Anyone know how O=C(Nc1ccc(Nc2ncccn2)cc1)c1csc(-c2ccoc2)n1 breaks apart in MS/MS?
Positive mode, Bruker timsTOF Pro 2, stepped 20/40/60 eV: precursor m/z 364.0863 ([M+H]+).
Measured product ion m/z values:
106.030 14
150.002 22 C7H4NOS+
170.072 8 C10H8N3+
177.997 100 C8H4NO2S+
185.083 6 C10H9N4+
213.078 8 C11H9N4O+
346.077 19 C18H12N5OS+
364.088 82 C18H14N5O2S+
